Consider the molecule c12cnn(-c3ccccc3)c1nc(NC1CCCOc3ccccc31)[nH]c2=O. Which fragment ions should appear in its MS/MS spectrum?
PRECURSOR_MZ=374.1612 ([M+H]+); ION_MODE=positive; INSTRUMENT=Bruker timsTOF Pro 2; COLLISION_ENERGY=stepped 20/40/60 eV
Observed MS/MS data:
228.0891 / 100 <C11H10N5O+>
374.1618 / 54 <C21H20N5O2+>
147.0813 / 44 <C10H11O+>
91.0549 / 20 <C7H7+>
186.0674 / 18
211.0627 / 12 <C11H7N4O+>
158.0723 / 10
107.0498 / 9 <C7H7O+>
119.0863 / 7 <C9H11+>
132.0579 / 6
131.0610 / 4
156.0562 / 3
119.0580 / 3
